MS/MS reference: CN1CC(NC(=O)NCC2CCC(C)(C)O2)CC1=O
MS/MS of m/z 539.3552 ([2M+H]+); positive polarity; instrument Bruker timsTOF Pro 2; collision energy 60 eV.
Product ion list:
95.0861: 67 <C7H11+> / 98.0608: 87 <C5H8NO+> / 112.1129: 8 <C7H14N+> / 115.0874: 38 <C5H11N2O+> / 130.1238: 100 <C7H16NO+> / 154.1209: 8 / 155.1203: 18 <C8H15N2O+> / 173.1276: 11
